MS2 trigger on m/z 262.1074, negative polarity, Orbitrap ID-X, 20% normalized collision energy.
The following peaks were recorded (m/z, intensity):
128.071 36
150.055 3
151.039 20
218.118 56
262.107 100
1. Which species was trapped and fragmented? [M-H]-
2. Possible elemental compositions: C9H17F4NO3 (+0.8 ppm), C9H18ClN5O2 (-0.9 ppm), C15H18FNS (+1.1 ppm), C12H19F2NOS (-3.3 ppm), C14H17NO4 (-4.1 ppm); 8 CHNOPSFCl formulas within 5 ppm
3. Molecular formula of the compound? C14H17NO4
4. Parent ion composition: C14H16NO4-
5. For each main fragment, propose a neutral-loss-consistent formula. 218.118 C13H16NO2-, 128.071 C6H10NO2-
6. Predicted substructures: carboxylic acid; amide; phenol; benzene ring; piperidine
7. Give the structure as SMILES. Cc1ccc(O)c(C(=O)N2CCC(C(=O)O)CC2)c1
8. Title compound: 1-(2-hydroxy-5-methylbenzoyl)piperidine-4-carboxylic acid
